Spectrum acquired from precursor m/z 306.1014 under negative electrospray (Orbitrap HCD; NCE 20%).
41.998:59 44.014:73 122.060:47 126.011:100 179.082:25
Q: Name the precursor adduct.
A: [M-H]-
Q: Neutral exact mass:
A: 307.1088
Q: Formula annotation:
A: C15H18ClN3O2
Q: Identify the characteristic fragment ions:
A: 41.998 = cyanate
Q: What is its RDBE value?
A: 8
Q: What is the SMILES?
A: Cn1cccc1C(O)CCNC(=O)Nc1ccccc1Cl
